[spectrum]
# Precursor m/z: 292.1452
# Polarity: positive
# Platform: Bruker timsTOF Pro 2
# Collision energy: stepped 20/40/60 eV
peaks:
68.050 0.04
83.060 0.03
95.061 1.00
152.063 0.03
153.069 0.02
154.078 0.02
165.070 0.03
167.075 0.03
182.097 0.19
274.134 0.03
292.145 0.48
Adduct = [M+H]+
Precursor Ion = C18H18N3O+
Fragments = 274.134 C18H16N3+, 182.097 C13H12N+, 95.061 C5H7N2+
Formula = C18H17N3O
Groups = amide, benzene ring, pyrazole
Smiles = Cc1cnn(CC(=O)Nc2ccc(-c3ccccc3)cc2)c1
